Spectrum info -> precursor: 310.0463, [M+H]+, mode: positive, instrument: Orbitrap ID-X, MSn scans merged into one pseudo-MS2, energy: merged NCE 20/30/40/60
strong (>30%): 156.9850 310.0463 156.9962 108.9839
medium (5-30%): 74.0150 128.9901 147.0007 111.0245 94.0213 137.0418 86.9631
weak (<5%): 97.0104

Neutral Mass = 309.0390
Precursor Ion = C15H14ClFNOS+
Fragments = 156.9850 C7H3ClFO+; 108.9839 C6H2Cl+; 74.0150 C6H2+
Formula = C15H13ClFNOS
Rdbe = 9
Groups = amide, benzene ring, pyrrolidine, thiophene, aryl fluoride, aryl chloride
Smiles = O=C(c1ccc(F)cc1Cl)N1CCC(c2cccs2)C1
